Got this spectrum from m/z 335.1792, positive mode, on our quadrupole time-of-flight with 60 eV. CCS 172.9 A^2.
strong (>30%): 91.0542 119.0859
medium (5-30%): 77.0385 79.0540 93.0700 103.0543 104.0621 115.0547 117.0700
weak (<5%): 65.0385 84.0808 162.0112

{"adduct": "[M+H]+", "formula": "C18H26N2O2S", "groups": "amide, thioether, benzene ring, piperidine", "smiles": "CC(=O)NC1CCCN(C(=O)CSCc2cc(C)ccc2C)C1", "name": "N-[1-(2-{[(2,5-dimethylphenyl)methyl]sulfanyl}acetyl)piperidin-3-yl]acetamide"}
